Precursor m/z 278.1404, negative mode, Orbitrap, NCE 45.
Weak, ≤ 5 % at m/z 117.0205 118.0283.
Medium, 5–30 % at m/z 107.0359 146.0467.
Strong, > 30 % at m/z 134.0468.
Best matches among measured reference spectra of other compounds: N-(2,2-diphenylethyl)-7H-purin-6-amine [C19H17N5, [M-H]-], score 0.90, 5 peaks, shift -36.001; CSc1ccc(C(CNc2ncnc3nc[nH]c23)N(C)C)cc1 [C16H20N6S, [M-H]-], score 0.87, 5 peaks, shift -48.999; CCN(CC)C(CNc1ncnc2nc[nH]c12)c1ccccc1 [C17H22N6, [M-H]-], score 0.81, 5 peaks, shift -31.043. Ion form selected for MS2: [M-H]-. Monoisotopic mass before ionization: 279.1484. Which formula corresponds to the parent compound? C16H17N5. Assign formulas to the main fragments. 146.0467 C6H4N5-, 134.0468 C5H4N5-. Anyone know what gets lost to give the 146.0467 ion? C10H12. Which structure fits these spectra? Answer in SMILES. c1ccc2c(c1)CCCC2CNc1ncnc2[nH]ncc12.
